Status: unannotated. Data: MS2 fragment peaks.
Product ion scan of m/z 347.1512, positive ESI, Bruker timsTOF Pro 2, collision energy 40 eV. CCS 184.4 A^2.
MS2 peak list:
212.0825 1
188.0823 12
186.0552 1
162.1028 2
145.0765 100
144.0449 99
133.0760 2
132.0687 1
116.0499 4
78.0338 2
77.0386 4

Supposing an [M+H]+ ion, M works out to 347.1512 - 1.0073 = 346.1439 Da.
formula_candidates=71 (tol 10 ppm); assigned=C20H18N4O2; error=+2.7 ppm; rdbe=14
Annotated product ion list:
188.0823 C10H10N3O+, loss of C10H9NO
145.0765 C9H9N2+, loss of C11H10N2O2
144.0449 C9H6NO+, loss of C11H13N3O
116.0499 C8H6N+, loss of C12H13N3O2
77.0386 C6H5+, loss of C14H14N4O2; phenyl
Bond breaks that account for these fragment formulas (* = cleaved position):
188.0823 *C(=O)NCCc1cn2ccccc2n1
145.0765 *CCc1cn2ccccc2n1
144.0449 *c1onc(-c2ccccc2)c1*
77.0386 *c1ccccc1
In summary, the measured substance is c1(-c2ccccc2)noc(C)c1C(=O)NCCc1cn2ccccc2n1, of composition C20H18N4O2.
